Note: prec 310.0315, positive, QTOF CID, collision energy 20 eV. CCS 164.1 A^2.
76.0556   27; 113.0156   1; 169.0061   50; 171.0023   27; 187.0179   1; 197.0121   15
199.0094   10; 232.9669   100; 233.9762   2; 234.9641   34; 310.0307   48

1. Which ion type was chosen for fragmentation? [M+H]+
2. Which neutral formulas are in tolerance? C11H13ClFNO4S (+1.4 ppm), C9H15ClF3NOS2 (+2.1 ppm), C8H17ClFNO4S2 (-9.5 ppm); 74 CHNOPSFCl formulas within 10 ppm
3. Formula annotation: C11H13ClFNO4S
4. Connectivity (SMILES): Cc1c(Cl)cc(S(=O)(=O)N(C)CCF)cc1C(=O)O
5. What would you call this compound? 3-chloro-5-[(2-fluoroethyl)(methyl)sulfamoyl]-2-methylbenzoic acid
